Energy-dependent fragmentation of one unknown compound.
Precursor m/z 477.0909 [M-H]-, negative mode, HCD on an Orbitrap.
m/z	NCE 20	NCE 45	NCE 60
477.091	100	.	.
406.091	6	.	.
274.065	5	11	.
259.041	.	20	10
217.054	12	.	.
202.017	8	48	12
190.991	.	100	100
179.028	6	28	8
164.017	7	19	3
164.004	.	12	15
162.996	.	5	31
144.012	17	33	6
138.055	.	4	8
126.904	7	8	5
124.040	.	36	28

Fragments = 274.065 C13H12N3O2S-, 202.017 C7H8NO4S-, 179.028 C8H7N2OS-, 164.017 C8H6NOS-, 144.012 C5H6NO2S-, 124.040 C6H6NO2-
Formula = C20H22N4O6S2
Smiles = C1CCN(S(=O)(=O)c2cc(C(=O)OC)n(C)c2)C1C(=O)Nc1nc2ccc(OC)cc2s1
